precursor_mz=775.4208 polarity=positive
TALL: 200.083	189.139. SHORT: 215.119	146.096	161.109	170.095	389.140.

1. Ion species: [2M+H]+
2. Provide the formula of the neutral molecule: C23H25N5O
3. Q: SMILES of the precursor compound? Cc1c(NC(=O)N2CCCN3c4ccccc4CC3C2)cnn1-c1ccccc1
4. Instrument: Bruker timsTOF Pro 2
5. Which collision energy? 60 eV
6. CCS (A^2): 276.2
